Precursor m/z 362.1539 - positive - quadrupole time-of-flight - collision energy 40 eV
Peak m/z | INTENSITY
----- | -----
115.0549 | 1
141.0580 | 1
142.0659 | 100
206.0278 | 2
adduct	[M+H]+
candidate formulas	C18H21ClFN5 (-0.9 ppm), C18H23N3O3S (+1.7 ppm), C18H23F4NS (-5.8 ppm), C15H24ClF4NO2 (+9.6 ppm); 77 CHNOPSFCl formulas within 10 ppm
formula	C18H23N3O3S
name	3-(2-methylpropyl)-4-[(quinolin-8-yl)methanesulfonyl]piperazin-2-one
smiles	CC(C)CC1C(=O)NCCN1S(=O)(=O)Cc1cccc2cccnc12
